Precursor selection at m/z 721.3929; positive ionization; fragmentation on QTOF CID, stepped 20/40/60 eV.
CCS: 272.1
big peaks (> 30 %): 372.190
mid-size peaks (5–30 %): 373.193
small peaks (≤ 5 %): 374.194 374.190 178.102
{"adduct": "[2M+Na]+", "neutral_mass": "349.2002", "formula": "C18H27N3O4", "rdbe": "7"}
